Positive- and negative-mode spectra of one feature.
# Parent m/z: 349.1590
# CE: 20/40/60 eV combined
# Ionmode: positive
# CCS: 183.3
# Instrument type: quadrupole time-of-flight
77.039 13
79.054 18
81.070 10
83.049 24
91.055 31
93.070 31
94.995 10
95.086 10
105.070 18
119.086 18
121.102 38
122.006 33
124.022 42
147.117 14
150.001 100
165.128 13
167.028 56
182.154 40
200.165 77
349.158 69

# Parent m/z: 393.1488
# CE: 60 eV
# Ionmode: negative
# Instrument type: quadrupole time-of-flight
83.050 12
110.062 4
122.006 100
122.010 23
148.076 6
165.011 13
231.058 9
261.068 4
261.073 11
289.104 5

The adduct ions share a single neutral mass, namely 348.1517 from 349.1590 as [M+H]+, 348.1506 from 393.1488 as [M+HCOO]-.
Question: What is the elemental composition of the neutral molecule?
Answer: C18H24N2O3S
Question: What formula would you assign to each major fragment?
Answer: from the [M+H]+ precursor, 200.165 C11H22NO2+; 182.154 C11H20NO+; 167.028 C7H7N2OS+; 150.001 C7H4NOS+; 124.022 C6H6NS+
Question: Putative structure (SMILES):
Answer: c1csc2cc(C(=O)NC(C3CCOCC3)C3(CO)CCC3)[nH]c12
